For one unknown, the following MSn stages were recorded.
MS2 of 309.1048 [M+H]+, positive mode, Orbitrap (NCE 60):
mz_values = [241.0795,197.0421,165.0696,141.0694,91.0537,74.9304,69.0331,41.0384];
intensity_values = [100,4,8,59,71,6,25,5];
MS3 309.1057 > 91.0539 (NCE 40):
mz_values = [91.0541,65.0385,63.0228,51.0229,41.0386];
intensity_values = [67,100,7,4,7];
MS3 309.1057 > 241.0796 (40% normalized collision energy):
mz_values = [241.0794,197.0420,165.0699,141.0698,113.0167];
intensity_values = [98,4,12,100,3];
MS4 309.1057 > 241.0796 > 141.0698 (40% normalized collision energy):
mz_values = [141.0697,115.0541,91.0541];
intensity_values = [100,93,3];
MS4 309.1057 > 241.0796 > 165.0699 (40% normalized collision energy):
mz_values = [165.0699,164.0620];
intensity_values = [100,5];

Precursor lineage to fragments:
C18H17N2OS+ -(C4H4O)-> C14H13N2S+ -(C3H4N2S)-> C11H9+
FORMULA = C18H16N2OS
SMILES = O=C(Nc1ncc(Cc2cccc3ccccc23)s1)C1CC1
